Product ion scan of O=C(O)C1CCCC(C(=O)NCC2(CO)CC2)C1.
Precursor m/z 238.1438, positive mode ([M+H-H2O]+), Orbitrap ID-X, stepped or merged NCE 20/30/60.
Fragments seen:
INTENSE (30-100%)	81.0695,84.0805,238.1435
MODERATE (5-30%)	67.0539,79.0538,108.0805,109.0645,127.0751,154.0859,155.0699,220.1330
FAINT (0-5%)	55.0540,65.0382,192.1383
